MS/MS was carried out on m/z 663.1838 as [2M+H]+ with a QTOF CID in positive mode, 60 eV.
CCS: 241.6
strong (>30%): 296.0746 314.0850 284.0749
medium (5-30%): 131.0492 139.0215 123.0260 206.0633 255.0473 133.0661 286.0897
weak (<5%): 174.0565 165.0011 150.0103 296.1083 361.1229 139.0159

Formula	C17H17NO4S
Rdbe	10
Groups	carboxylic acid; amide; benzene ring; thiophene
Smiles	O=C(O)c1cccc(CCNC(=O)c2cc3c(s2)CCOC3)c1
